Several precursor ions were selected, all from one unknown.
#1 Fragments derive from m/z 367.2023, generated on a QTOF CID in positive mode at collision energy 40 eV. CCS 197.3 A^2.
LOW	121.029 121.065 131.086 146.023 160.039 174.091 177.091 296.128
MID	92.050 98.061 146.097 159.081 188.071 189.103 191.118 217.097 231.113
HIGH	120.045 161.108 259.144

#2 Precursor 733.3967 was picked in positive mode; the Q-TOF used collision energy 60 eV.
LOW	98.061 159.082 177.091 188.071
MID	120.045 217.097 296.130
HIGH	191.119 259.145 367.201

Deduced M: 366.1950 from 367.2023 as [M+H]+, 366.1947 from 733.3967 as [2M+H]+.
What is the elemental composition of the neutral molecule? C22H26N2O3. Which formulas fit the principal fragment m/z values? from the [M+H]+ precursor, 259.144 C15H19N2O2+, 217.097 C12H13N2O2+, 191.118 C11H15N2O+, 161.108 C10H13N2+, 120.045 C7H6NO+. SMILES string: Cc1ccc(OCCCC(=O)Nc2ccc(C(=O)N3CCCC3)cc2)cc1.
